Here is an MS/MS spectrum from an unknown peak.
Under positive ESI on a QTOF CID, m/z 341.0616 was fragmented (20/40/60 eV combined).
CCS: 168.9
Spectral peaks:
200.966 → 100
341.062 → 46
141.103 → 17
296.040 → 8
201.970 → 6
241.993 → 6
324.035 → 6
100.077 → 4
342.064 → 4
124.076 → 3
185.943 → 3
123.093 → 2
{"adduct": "[M+H]+", "neutral_losses": "H3N (ammonia) to 324.035, CH3NO (formamide (or NH3 + CO)) to 296.040", "formula": "C13H17BrN4O2", "smiles": "CCc1n[nH]c(C(=O)N2CCCC3C(=O)NCC32)c1Br", "name": "(4aR,7aS)-1-(4-bromo-3-ethyl-1H-pyrazole-5-carbonyl)-octahydro-1H-pyrrolo[3,4-b]pyridin-5-one"}
